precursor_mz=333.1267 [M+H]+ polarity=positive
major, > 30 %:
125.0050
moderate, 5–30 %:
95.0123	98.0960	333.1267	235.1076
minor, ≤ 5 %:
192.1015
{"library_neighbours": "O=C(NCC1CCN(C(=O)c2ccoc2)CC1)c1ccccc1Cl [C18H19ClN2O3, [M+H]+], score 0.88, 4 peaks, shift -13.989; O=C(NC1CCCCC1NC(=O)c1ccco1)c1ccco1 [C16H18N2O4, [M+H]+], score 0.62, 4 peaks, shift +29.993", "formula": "C17H20N2O3S", "precursor_ion": "C17H21N2O3S+", "fragments": "235.1076 C12H15N2O3+, 192.1015 C11H14NO2+, 125.0050 C6H5OS+, 98.0960 C6H12N+, 95.0123 C5H3O2+", "groups": "amide, piperidine, furan, thiophene", "smiles": "N(CC1CCN(C(=O)c2ccoc2)CC1)C(=O)c1cc(C)cs1", "instrument": "Orbitrap ID-X", "collision_energy": "NCE 30"}
